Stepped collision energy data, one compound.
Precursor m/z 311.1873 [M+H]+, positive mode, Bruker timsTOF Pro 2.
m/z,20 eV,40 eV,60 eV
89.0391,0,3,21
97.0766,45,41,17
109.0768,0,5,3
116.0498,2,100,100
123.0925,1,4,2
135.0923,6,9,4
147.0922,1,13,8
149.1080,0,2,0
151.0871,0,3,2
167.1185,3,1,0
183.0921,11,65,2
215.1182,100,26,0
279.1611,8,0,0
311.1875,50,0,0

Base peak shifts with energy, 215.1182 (C13H15N2O+) first, then 116.0498 (C8H6N+) at the top of the ramp.
Q: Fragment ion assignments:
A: 215.1182 C13H15N2O+, 183.0921 C12H11N2+, 147.0922 C9H11N2+, 116.0498 C8H6N+, 97.0766 C5H9N2+, 89.0391 C7H5+
Q: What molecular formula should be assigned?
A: C18H22N4O
Q: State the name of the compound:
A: 4-{[(2S,4R)-2-(4,5-dimethyl-1H-imidazol-2-yl)-4-methoxypyrrolidin-1-yl]methyl}benzonitrile
Q: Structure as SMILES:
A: COC1CC(c2nc(C)c(C)[nH]2)N(Cc2ccc(C#N)cc2)C1
